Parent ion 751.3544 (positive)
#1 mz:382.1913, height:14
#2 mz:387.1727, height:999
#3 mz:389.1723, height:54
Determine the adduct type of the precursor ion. [2M+Na]+. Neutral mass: 364.1821. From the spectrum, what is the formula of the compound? C19H28N2O3S. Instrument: Bruker timsTOF Pro 2. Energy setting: 20/40/60 eV combined. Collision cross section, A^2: 278.8.
